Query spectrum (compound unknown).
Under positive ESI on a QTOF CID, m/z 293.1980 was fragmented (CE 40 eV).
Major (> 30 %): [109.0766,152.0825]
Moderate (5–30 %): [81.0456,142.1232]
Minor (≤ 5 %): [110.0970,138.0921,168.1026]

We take [M+H]+, so the intact neutral weighs 293.1980 - 1.0073 = 292.1907 Da.
Mass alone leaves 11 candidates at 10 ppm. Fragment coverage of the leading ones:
C8H24N10S +0.4 ppm, 100%
C12H25FN4O3 -1.2 ppm, 100%
C15H24N4O2 +2.7 ppm, 100%
C8H21FN10O +8.0 ppm, 69%
The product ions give C15H24N4O2 and C8H24N10S the same support; formula: C15H24N4O2 (+2.7 ppm, RDBE 6).
Fragment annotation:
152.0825 C7H10N3O+, loss of C8H15NO
142.1232 C8H16NO+, loss of C7H9N3O
109.0766 C6H9N2+, loss of C9H16N2O2
81.0456 C4H5N2+, loss of C11H20N2O2
Matched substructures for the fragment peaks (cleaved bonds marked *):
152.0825 *C(=O)NCc1nccn1CC
142.1232 *N1CC(C)(C)C2COCC21
109.0766 *Cc1nccn1CC
We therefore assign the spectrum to n1(CC)ccnc1CNC(=O)N1CC(C)(C)C2COCC21, a compound of formula C15H24N4O2.
